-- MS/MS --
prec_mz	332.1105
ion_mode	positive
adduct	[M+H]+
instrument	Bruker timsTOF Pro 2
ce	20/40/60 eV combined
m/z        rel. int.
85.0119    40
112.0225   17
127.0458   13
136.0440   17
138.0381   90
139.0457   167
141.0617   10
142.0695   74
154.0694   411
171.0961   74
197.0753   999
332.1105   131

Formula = C13H21N3O3S2
Rdbe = 5
Groups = urea; thiazole
Smiles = CC(C)c1nc(CCNC(=O)NC2CCS(=O)(=O)C2)cs1
